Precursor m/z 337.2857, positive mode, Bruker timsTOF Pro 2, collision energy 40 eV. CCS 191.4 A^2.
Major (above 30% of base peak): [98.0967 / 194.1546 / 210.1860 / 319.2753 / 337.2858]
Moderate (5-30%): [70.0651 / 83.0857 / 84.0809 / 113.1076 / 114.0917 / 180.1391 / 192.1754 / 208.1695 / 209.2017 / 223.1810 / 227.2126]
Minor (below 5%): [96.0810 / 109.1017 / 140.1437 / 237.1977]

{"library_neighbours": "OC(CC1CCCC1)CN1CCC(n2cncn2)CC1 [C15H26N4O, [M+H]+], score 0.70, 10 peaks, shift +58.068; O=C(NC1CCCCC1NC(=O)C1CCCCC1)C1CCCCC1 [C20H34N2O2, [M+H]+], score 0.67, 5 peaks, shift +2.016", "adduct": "[M+H]+", "candidate_formulas": "C20H36N2O2 (+2.2 ppm), C15H37ClN6 (+4.8 ppm), C18H35F3N2 (+9.5 ppm), C25H36 (-9.7 ppm); 8 CHNOPSFCl formulas within 10 ppm", "formula": "C20H36N2O2", "fragments": "319.2753 C20H35N2O+; 210.1860 C13H24NO+; 209.2017 C13H25N2+; 194.1546 C12H20NO+; 192.1754 C13H22N+; 180.1391 C11H18NO+; 98.0967 C6H12N+; 70.0651 C4H8N+", "smiles": "O=C(CC1CCCC1)NC1CCN(CC(O)C2CCCCC2)CC1"}
